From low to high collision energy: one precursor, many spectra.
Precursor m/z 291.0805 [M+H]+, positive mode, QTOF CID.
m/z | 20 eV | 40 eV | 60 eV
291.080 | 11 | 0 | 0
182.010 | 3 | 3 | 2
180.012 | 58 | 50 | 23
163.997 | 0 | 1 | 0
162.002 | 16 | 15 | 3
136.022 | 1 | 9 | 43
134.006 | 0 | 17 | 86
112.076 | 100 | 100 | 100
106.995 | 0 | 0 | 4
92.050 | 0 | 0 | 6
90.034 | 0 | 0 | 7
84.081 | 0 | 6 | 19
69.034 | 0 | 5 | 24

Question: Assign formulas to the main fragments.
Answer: 180.012 C8H6NO2S+, 162.002 C8H4NOS+, 136.022 C7H6NS+, 134.006 C7H4NS+, 112.076 C6H10NO+, 84.081 C5H10N+, 69.034 C4H5O+
Question: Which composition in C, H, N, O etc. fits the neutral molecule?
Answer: C14H14N2O3S
Question: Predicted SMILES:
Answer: C(CN1CCCC1=O)OC(=O)c1cnc2ccsc2c1
